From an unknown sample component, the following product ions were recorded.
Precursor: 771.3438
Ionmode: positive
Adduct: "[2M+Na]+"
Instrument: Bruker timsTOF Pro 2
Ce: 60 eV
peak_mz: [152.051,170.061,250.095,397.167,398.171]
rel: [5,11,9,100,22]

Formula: C19H26N4O2S
Smiles: CC1CN(C(=O)Nc2cnn(-c3ccccc3)c2C(C)C)CCS(=O)C1
